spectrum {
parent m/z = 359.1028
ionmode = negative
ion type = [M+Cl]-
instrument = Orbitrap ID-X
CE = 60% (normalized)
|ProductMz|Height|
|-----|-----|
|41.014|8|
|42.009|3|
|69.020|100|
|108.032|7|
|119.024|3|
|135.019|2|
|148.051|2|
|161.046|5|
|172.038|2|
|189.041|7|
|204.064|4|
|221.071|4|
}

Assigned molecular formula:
C16H16N6O2
Product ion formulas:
221.071 C14H9N2O-; 108.032 C3H2N5-; 69.020 CHN4-
What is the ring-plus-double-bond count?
12
Deduced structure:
COc1ncccc1NC(=O)C(Cc1ccccc1)n1cnnn1
